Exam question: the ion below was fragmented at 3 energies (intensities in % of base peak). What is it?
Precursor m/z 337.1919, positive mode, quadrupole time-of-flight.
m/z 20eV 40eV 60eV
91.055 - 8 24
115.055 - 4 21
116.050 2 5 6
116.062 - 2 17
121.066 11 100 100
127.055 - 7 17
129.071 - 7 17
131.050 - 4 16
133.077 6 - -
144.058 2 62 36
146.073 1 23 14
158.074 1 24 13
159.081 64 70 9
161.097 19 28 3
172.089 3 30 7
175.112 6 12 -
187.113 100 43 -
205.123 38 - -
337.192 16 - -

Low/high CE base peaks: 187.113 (C13H15O+) / 121.066 (C8H9O+).
1. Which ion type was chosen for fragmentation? [M+H]+
2. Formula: C21H24N2O2
3. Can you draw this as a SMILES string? COc1ccc(C2(CNCc3ccc(C#N)cc3)CCOCC2)cc1
4. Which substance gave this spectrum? 4-[({[4-(4-methoxyphenyl)oxan-4-yl]methyl}amino)methyl]benzonitrile
